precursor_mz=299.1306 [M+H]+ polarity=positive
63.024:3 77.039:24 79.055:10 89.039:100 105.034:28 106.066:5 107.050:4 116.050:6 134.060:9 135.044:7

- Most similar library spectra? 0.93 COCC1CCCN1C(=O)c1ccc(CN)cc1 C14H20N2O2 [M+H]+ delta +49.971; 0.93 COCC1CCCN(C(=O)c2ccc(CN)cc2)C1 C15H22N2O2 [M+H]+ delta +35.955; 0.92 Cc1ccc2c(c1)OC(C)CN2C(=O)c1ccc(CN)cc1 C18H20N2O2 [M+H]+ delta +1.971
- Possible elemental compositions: C16H15FN4O (+1.1 ppm), C16H23FS2 (+2.7 ppm), C13H16F2N4O2 (-2.7 ppm), C10H20ClFN4O3 (+8.5 ppm); 31 CHNOPSFCl formulas within 10 ppm
- MolecularFormula: C16H15FN4O
- Connectivity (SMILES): Cn1c(NC(=O)c2ccc(CN)cc2)nc2cc(F)ccc21
- Instrument: Bruker timsTOF Pro 2
- Collision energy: 60 eV
- Collision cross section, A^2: 170.9
